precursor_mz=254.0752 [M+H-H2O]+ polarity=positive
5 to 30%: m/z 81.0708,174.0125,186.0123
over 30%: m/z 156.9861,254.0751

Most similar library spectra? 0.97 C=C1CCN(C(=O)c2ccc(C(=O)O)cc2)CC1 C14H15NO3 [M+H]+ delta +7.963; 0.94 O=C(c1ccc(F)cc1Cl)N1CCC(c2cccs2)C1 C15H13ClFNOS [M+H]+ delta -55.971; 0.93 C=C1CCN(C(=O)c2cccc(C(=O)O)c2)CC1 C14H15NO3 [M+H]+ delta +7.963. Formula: C13H15ClFNO2. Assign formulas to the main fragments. 186.0123 C8H6ClFNO+, 174.0125 C7H6ClFNO+, 156.9861 C7H3ClFO+, 81.0708 C6H9+. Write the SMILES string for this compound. O=C(NCC1(O)CCCC1)c1ccc(Cl)c(F)c1. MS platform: Bruker timsTOF Pro 2. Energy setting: 20 eV. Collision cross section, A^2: 155.8.
